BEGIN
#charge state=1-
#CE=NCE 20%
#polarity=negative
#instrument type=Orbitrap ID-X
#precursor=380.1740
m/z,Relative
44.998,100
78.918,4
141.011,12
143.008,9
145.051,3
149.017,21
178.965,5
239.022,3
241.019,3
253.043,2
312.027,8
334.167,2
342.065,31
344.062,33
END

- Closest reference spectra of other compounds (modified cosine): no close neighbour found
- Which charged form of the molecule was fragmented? [M+HCOO]-
- Which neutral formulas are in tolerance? C17H26N3O2P (-1.4 ppm), C11H25F4N5S (-2.6 ppm), C19H21N5O (+3.5 ppm), C11H22F5N5O (+4.0 ppm), C19H29NS2 (+4.9 ppm); 15 CHNOPSFCl formulas within 5 ppm
- Based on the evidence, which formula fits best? C19H21N5O
